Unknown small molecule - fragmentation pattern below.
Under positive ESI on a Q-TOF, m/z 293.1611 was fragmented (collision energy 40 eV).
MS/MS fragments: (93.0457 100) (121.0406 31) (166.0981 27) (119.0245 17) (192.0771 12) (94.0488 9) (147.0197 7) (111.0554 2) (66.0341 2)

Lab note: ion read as [M+H]+, so M = 293.1611 - 1.0073 = 292.1538 Da.
14 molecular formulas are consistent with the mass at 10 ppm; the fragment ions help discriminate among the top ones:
C14H20N4O3 +1.0 ppm, 100%
C8H21N8O2P +4.5 ppm, 74%
C12H17FN8 -7.5 ppm, 71%
C14H20F4N2 -8.3 ppm, 70%
C12H19F3N4O +9.3 ppm, 69%
best_formula=C14H20N4O3 ppm_error=+1.0 rdbe=7
Interpreting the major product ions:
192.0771 C9H10N3O2+, loss of C5H11NO
166.0981 C8H12N3O+, loss of C6H9NO2
121.0406 C6H5N2O+, loss of C8H16N2O2
119.0245 C6H3N2O+, loss of C8H18N2O2
93.0457 C5H5N2+, loss of C9H16N2O3
Rough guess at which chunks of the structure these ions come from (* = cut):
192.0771 *C(=O)Nc1ccnc(C(=O)N(C)C)c1
166.0981 *Nc1ccnc(C(=O)N(C)C)c1
93.0457 *Nc1ccnc(*)c1
In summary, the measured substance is CN(C)C(=O)c1cc(NC(=O)NC2(C)CCOC2)ccn1, of composition C14H20N4O3.
